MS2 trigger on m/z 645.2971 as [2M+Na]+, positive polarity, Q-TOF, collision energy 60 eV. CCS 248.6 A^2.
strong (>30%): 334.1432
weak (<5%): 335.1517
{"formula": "C16H22FNO4", "precursor_ion": "C32H44F2N2NaO8+"}
